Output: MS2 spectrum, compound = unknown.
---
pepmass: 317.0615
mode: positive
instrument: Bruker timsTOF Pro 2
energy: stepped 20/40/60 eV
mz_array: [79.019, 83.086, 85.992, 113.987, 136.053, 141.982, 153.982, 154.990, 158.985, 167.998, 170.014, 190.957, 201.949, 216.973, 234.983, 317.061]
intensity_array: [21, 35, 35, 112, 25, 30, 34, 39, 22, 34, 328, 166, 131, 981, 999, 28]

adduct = [M+H]+
formula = C14H17ClO4S
smiles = O=S(=O)(CC1CCCC1)c1cc2c(cc1Cl)OCCO2
